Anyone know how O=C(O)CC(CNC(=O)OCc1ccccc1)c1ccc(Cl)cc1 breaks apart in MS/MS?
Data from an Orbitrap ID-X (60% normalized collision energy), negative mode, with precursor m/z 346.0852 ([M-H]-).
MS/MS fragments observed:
- big peaks (>30%): 41.9980
- mid-size peaks (5-30%): 151.0311 153.0103
- small peaks (<5%): 41.0027 44.9976 82.0291
